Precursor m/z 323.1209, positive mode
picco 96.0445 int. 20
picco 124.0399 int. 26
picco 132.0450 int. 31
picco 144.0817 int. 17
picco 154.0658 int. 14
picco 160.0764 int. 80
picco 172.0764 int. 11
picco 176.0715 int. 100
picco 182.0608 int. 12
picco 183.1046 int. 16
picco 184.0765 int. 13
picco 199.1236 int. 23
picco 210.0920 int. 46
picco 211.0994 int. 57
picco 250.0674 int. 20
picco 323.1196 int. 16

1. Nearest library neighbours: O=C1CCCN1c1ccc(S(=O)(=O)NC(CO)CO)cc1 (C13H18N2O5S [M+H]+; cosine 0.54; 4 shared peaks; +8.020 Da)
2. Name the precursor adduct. [M+H]+
3. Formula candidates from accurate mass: C16H16F2N2O3 (+2.2 ppm), C14H21F2O4P (-2.9 ppm), C12H22ClF3O4 (-7.0 ppm), C9H21F2N2O6P (+9.6 ppm); 60 CHNOPSFCl formulas within 10 ppm
4. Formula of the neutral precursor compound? C16H16F2N2O3
5. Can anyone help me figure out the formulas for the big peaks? 210.0920 C11H13FNO2+; 96.0445 C5H6NO+
6. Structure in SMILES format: CCc1ncoc1C(=O)N1CCCc2cccc(OC(F)F)c21
7. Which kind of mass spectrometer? Bruker timsTOF Pro 2
8. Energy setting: 40 eV
9. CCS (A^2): 166.6
